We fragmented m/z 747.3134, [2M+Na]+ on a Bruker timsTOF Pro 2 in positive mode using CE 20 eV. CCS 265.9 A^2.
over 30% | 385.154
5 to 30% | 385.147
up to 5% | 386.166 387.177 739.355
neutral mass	362.1630
formula	C22H22N2O3
